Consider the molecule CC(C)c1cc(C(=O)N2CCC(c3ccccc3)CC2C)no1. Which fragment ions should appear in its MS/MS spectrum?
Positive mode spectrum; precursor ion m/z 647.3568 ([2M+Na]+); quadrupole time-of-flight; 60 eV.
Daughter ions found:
81.0702:40[C6H9+] 91.0546:512[C7H7+] 98.0606:39[C5H8NO+] 105.0706:25[C8H9+] 117.0700:238[C9H9+] 131.0845:34[C10H11+] 145.1013:52[C11H13+] 146.0955:32[C10H12N+] 157.1019:170[C12H13+] 159.1185:63[C12H15+] 160.0763:153[C10H10NO+] 174.1286:127[C12H16N+] 202.1235:652[C13H16NO+] 335.1729:999[C19H24N2NaO2+]
